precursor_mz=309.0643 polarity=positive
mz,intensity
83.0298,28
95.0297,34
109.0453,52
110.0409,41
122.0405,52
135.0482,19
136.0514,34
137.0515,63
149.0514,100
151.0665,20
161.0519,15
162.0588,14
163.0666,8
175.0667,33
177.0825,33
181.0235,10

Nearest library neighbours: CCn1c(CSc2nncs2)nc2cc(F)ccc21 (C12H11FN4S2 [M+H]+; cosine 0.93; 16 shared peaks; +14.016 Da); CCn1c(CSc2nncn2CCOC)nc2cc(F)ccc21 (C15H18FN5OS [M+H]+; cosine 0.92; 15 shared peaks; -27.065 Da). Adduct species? [M+H]+. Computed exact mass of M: 308.0566. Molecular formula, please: C13H13FN4S2. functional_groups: thioether; benzene ring; imidazole; aryl fluoride. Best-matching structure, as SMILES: CCn1c(CSc2nnc(C)s2)nc2cc(F)ccc21. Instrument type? Bruker timsTOF Pro 2. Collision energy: 60 eV. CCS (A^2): 167.7.
